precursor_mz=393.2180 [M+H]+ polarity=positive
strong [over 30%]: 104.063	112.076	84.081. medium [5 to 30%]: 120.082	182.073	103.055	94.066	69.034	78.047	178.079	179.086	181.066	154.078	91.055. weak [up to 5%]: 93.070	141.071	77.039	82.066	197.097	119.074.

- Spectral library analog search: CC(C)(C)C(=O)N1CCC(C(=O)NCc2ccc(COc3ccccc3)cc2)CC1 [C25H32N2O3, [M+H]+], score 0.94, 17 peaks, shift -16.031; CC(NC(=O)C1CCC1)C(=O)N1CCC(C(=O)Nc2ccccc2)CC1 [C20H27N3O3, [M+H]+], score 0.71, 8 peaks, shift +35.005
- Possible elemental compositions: C24H28N2O3 (+1.9 ppm), C14H29FN8O2S (-2.8 ppm), C18H29N6O2P (+4.5 ppm), C14H32N8OS2 (-8.5 ppm); 64 CHNOPSFCl formulas within 10 ppm
- Which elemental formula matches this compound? C24H28N2O3
- Precursor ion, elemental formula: C24H29N2O3+
- Are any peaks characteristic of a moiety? 84.081 = tetrahydropyridinium (piperidine type)
- RDB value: 12
- Identify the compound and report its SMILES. O=C(NCc1ccc(COc2ccccc2)cc1)C1CCN(C(=O)C2CC2)CC1
- Exam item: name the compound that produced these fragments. 1-cyclopropanecarbonyl-N-{[4-(phenoxymethyl)phenyl]methyl}piperidine-4-carboxamide
- Instrument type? Bruker timsTOF Pro 2
- CE: 60 eV
- Collision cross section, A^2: 187.4
